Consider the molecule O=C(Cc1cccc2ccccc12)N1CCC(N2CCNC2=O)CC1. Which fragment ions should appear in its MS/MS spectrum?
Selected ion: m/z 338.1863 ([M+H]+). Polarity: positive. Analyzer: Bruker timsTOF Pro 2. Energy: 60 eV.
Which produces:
84.081: 14
87.055: 3
115.055: 28
125.071: 4
141.070: 100
